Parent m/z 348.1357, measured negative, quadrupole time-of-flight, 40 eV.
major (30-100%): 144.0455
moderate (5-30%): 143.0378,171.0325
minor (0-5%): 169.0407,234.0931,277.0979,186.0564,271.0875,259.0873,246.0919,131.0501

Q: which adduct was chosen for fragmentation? [M-H]-
What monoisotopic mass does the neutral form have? 349.1426
Looking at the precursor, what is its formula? C20H18N3O3-
Annotate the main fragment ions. 277.0979 C17H13N2O2-, 171.0325 C10H5NO2-, 169.0407 C10H5N2O-, 144.0455 C9H6NO-, 143.0378 C9H5NO-
Which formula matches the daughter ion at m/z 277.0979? C17H13N2O2-
m/z 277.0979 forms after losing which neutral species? C3H5NO
MolecularFormula: C20H19N3O3
What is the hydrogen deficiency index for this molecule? 13
Which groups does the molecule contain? amide; benzene ring; pyridine
Assigned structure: CC(=O)NCC(NC(=O)c1c[nH]c(=O)c2ccccc12)c1ccccc1
